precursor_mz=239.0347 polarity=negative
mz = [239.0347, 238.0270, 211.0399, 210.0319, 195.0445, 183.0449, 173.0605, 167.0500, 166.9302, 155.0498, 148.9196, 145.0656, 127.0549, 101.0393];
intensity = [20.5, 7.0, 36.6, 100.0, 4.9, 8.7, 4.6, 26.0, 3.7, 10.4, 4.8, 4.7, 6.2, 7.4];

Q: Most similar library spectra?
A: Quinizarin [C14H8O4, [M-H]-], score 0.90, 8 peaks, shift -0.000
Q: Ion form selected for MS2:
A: [M-H]-
Q: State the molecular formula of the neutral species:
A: C14H8O4
Q: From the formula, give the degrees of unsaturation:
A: 11
Q: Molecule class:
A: Anthraquinones
Q: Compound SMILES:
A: c12c(ccc(O)c1O)C(=O)c1ccccc1C2=O
Q: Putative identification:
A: Alizarin
Q: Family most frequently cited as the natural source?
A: Rubiaceae
Q: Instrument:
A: Orbitrap ID-X
Q: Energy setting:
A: NCE 60
